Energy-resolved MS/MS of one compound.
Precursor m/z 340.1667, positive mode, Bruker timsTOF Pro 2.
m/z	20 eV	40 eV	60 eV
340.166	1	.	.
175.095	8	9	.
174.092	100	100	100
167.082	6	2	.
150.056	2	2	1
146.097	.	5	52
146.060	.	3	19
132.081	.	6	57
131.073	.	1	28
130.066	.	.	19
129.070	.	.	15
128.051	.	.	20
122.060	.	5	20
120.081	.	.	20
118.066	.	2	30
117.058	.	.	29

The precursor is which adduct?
[M+H]+
Deduce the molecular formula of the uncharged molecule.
C19H21N3O3
Compound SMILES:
O=C1CCc2cc(C(C)NC(=O)Cc3cccc(OC)n3)ccc2N1
